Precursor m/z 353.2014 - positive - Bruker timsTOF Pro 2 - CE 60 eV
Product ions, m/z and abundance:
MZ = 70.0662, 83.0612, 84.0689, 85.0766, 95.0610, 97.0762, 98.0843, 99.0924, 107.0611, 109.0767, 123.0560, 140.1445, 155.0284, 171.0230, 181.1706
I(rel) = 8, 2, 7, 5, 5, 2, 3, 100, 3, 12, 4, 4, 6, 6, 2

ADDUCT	[M+H]+
FORMULA	C17H28N4O2S
SMILES	C1CN(CC2CCCCC2)CCN1S(=O)(=O)c1cnc2n1CCC2
